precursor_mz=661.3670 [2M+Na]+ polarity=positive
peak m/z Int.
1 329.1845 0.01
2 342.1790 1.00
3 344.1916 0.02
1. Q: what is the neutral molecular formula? C17H25N3O3
2. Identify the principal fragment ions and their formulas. 342.1790 C17H25N3NaO3+
3. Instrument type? Bruker timsTOF Pro 2
4. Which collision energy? 20/40/60 eV combined
5. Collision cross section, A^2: 253.7
